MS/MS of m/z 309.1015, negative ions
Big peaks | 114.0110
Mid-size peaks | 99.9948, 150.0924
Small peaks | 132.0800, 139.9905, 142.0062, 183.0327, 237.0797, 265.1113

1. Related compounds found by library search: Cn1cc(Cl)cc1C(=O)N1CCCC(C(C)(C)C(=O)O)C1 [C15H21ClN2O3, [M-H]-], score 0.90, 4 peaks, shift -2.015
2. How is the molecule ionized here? [M-H]-
3. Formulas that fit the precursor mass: C15H19ClN2O3 (+1.1 ppm), C15H22Cl2F2 (+6.8 ppm), C10H19FN4O4S (-7.5 ppm), C13H18ClF3N2O (+9.0 ppm); 46 CHNOPSFCl formulas within 10 ppm
4. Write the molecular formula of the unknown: C15H19ClN2O3
5. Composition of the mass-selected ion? C15H18ClN2O3-
6. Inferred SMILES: Cn1cc(Cl)cc1C(=O)N1C(C(=O)O)CC2CCCCC21
7. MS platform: Bruker timsTOF Pro 2
8. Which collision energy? 40 eV
9. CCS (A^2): 172.8
